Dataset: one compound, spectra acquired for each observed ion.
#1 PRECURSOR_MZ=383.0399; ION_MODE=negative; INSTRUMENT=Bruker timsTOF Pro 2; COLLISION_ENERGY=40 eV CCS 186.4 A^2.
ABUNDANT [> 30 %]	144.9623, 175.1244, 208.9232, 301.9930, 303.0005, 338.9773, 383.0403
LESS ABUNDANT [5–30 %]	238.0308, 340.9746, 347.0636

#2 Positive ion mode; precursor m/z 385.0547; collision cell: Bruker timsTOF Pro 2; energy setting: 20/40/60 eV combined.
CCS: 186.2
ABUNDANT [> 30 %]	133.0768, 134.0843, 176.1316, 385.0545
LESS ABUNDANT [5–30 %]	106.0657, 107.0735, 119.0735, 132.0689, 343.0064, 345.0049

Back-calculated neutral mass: 384.0472 from 383.0399 as [M-H]-; 384.0474 from 385.0547 as [M+H]+.
Molecular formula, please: C17H18Cl2N2O2S. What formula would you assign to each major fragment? from the [M-H]- precursor, 338.9773 C14H9Cl2N2O2S-, 303.0005 C14H8ClN2O2S-, 208.9232 C6H3Cl2O2S-, 175.1244 C11H15N2-, 144.9623 C6H3Cl2-. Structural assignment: CC(C)N1Cc2cccc(NS(=O)(=O)c3ccc(Cl)cc3Cl)c2C1.
